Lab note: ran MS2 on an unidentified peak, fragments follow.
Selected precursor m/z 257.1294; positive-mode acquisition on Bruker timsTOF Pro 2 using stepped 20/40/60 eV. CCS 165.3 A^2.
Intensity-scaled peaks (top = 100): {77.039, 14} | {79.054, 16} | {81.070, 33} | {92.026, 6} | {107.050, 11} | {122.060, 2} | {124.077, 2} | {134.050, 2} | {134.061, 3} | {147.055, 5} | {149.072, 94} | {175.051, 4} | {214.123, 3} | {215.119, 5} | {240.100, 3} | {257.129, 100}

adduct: [M+H-H2O]+
formula: C15H18N2O3
smiles: COc1ccc(-c2noc(CC3(O)CCCC3)n2)cc1
name: 1-{[3-(4-methoxyphenyl)-1,2,4-oxadiazol-5-yl]methyl}cyclopentan-1-ol
